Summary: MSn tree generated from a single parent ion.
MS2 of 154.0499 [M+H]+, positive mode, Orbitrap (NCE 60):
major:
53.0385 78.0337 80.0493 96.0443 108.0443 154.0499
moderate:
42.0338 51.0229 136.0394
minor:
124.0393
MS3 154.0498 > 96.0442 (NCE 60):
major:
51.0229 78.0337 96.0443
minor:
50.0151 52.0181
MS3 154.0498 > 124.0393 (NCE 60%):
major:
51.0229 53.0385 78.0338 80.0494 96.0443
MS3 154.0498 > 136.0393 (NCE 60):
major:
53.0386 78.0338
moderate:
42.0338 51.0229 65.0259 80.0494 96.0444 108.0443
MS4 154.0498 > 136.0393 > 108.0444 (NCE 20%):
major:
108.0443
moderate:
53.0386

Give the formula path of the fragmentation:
C7H8NO3+ -(C2H2O2)-> C5H6NO+
C7H8NO3+ -(CH2O)-> C6H6NO2+
C7H8NO3+ -(H2O)-> C7H6NO2+ -(CO)-> C6H6NO+
- So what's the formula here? C7H7NO3
- Propose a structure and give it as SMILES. c1cc(C(=O)O)c(=O)n(C)c1
- What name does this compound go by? 1-methyl-2-oxo-1,2-dihydropyridine-3-carboxylic acid
